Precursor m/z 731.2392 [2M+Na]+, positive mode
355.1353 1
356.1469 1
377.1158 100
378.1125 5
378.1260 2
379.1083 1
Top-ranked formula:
C17H18N6OS
Instrument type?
Bruker timsTOF Pro 2
CE:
20 eV
CCS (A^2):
253.9
